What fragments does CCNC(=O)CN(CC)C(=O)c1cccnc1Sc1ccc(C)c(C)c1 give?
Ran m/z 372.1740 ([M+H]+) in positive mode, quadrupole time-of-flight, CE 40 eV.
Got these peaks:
high (> 30 %):
242.064
mid (5–30 %):
165.012 244.061
low (≤ 5 %):
227.040 214.069 266.096 210.091
Ion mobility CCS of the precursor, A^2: 194.5
